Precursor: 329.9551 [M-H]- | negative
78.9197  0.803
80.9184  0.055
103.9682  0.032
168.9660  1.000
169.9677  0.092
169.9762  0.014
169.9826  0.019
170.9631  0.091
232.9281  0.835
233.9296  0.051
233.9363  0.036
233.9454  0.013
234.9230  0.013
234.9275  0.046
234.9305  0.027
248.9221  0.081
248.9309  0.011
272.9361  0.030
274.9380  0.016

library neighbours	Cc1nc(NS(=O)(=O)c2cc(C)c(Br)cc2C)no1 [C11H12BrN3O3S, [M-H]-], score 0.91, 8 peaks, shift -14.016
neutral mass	330.9626
formula	C10H10BrN3O3S
smiles	Cc1cc(Br)ccc1S(=O)(=O)Nc1nonc1C
instrument	Bruker timsTOF Pro 2
collision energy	40 eV
ccs	159.9
